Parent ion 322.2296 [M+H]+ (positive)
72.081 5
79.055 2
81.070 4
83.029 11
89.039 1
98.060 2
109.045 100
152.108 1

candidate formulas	C18H28FN3O (+2.1 ppm), C16H33FNO2P (-3.0 ppm), C10H27N9O3 (-4.2 ppm); 11 CHNOPSFCl formulas within 10 ppm
formula	C18H28FN3O
precursor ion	C18H29FN3O+
smiles	CN(C)CCN(Cc1ccc(F)cc1)C(=O)C1CCCC(N)C1
instrument	Bruker timsTOF Pro 2
collision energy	60 eV
ccs	181.8
